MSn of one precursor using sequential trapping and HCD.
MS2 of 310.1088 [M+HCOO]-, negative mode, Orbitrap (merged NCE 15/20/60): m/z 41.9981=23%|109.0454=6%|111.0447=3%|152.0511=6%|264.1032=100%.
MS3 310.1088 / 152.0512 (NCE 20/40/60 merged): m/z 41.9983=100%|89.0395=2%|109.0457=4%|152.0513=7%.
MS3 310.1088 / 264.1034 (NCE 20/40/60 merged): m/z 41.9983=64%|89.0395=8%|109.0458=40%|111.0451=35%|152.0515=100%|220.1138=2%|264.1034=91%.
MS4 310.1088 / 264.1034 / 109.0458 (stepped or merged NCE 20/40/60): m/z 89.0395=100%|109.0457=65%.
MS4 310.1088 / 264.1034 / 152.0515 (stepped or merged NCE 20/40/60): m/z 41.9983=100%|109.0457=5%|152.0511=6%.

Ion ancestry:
C15H17FNO5-, minus C7H10O4 gives C8H7FNO-
C15H17FNO5-, minus CH2O2 gives C14H15FNO3-, minus C7H9NO3 gives C7H6F-
C15H17FNO5-, minus CH2O2 gives C14H15FNO3-, minus C6H8O2 gives C8H7FNO-
{"formula": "C14H16FNO3", "smiles": "Cc1ccc(F)cc1C(=O)NC1CCC(C(=O)O)C1"}
